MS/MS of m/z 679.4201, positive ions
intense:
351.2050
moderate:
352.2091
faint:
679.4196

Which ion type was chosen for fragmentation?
[2M+Na]+
Composition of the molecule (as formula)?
C20H28N2O2
Which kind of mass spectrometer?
Bruker timsTOF Pro 2
Collision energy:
20 eV
CCS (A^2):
274.5
